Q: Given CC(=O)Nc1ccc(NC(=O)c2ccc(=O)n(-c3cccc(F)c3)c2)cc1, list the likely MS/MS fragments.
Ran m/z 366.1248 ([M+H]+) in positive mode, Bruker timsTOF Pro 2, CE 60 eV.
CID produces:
intense: 188.0513,160.0566,133.0456. moderate: 216.0461,161.0651,148.0565,140.0501,134.0428,122.0407,107.0610,95.0303,95.0136.
Ion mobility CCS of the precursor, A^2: 181.4
